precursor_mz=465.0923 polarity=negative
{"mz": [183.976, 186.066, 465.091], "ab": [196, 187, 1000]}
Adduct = [M-H]-
Formula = C23H23BrN4O2
Fragments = 186.066 C10H8N3O-; 183.976 C7H7BrN-
Class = Piperidines / N-acylpiperidines
Name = N-(4-BROMO-2-METHYLPHENYL)-1-[1-(PYRIDIN-3-YL)-1H-PYRROLE-2-CARBONYL]PIPERIDINE-4-CARBOXAMIDE
Smiles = Cc1cc(Br)ccc1NC(=O)C1CCN(C(=O)c2cccn2-c2cccnc2)CC1
Instrument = Orbitrap ID-X
Collision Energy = 20% (normalized)
